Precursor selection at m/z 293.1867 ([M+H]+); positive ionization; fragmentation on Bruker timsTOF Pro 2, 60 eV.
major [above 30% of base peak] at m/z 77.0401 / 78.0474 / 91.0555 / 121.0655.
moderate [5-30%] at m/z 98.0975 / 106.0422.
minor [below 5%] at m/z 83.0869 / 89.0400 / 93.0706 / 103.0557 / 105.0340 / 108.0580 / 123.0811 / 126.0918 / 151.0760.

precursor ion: C16H25N2O3+
formula: C16H24N2O3
groups: methoxy, urea, benzene ring
smiles: O(C)c1ccc(OC)cc1CNC(=O)N1CCCCCC1
name: N-[(2,5-dimethoxyphenyl)methyl]azepane-1-carboxamide
